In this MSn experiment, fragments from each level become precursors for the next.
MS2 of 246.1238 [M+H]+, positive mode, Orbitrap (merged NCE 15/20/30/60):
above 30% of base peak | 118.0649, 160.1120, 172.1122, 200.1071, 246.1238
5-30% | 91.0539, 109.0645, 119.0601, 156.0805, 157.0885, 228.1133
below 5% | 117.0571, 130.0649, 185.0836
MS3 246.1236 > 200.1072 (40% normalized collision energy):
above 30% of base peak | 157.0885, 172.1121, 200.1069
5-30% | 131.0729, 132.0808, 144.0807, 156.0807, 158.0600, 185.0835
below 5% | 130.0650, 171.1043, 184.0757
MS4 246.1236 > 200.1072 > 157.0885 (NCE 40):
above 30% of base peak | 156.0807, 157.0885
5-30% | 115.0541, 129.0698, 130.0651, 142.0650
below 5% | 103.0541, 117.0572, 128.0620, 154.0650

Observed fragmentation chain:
C13H16N3O2+ -(H2N2O)-> C13H14NO+ -(C2H3O)-> C11H11N+
{"formula": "C13H15N3O2", "smiles": "Cc1ccc(-n2nnc(C(=O)O)c2C(C)C)cc1"}
